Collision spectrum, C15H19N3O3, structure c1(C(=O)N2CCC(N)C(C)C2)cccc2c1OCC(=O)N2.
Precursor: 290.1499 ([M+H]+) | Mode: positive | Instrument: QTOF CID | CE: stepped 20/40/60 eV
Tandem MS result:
290.1505:154 273.1239:113 176.0354:999 148.0402:207 146.0245:29 120.0453:31 106.0296:62 105.0340:34 92.0500:21 78.0345:20
